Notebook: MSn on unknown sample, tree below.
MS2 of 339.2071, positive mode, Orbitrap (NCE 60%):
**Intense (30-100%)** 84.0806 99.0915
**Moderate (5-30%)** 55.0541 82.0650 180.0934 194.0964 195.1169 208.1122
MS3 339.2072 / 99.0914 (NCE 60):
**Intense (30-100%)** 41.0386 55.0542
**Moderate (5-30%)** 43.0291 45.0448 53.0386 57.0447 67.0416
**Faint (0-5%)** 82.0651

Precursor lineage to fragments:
C21H27N2O2+, minus C16H16O2 gives C5H11N2+
Adduct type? [M+H]+
Best-fit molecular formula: C21H26N2O2
Assigned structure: Cc1cccc(C(O)(C(=O)NN2CCCCC2)c2cccc(C)c2)c1
